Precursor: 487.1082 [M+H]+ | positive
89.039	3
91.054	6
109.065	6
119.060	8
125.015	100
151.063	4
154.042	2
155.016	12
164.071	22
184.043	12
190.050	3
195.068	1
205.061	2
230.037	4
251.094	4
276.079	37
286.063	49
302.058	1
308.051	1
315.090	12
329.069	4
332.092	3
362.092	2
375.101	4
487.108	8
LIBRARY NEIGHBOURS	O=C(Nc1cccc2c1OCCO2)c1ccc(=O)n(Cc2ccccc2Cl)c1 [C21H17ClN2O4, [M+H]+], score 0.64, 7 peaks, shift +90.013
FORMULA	C24H23ClN2O5S
FRAGMENTS	315.090 C17H16ClN2O2+, 286.063 C16H13ClNO2+, 184.043 C8H10NO2S+, 164.071 C9H10NO2+, 155.016 C7H7O2S+, 125.015 C7H6Cl+, 109.065 C7H9O+, 91.054 C7H7+
RDBE	14
SMILES	Cc1ccc(S(=O)(=O)N(CC(=O)Nc2ccc3c(c2)OCCO3)Cc2ccc(Cl)cc2)cc1
INSTRUMENT	Orbitrap ID-X
COLLISION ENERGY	merged NCE 20/30/60
